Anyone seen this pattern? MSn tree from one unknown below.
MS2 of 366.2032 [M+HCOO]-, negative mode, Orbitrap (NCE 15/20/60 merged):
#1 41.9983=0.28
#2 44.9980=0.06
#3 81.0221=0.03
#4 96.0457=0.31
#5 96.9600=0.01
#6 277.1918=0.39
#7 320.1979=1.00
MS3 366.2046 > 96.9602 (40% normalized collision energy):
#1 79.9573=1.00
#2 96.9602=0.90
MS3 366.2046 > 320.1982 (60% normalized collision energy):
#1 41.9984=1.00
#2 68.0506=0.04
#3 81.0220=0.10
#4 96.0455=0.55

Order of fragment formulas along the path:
C18H28N3O5- -(CH2O2)-> C17H26N3O3-
Q: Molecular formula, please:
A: C17H27N3O3
Q: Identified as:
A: 4-cyclohexyl-N-[(1-ethyl-2,4-dioxo-1,2,3,4-tetrahydropyrimidin-5-yl)methyl]butanamide
Q: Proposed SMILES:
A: CCn1cc(CNC(=O)CCCC2CCCCC2)c(=O)[nH]c1=O
